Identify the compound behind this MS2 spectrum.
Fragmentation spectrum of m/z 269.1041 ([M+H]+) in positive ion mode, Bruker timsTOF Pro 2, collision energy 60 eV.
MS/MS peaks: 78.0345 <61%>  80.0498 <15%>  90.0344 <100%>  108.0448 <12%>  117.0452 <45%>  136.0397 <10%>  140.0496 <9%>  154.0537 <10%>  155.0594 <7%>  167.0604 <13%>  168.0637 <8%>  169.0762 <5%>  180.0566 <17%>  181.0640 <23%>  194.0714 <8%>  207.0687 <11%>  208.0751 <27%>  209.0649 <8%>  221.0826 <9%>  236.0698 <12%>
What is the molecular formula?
C14H12N4O2
Which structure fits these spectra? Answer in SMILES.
COc1ncccc1C(=O)Nc1cccc2[nH]cnc12
